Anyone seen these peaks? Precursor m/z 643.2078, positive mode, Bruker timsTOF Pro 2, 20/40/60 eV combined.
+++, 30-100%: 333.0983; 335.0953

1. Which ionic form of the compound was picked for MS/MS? [2M+Na]+
2. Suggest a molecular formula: C15H19ClN2O3
